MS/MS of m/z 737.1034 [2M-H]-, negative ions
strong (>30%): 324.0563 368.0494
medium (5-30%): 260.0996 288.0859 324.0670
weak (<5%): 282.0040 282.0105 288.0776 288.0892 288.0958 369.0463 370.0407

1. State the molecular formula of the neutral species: C15H16ClN3O4S
2. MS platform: Bruker timsTOF Pro 2
3. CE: 40 eV
4. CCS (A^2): 248.6
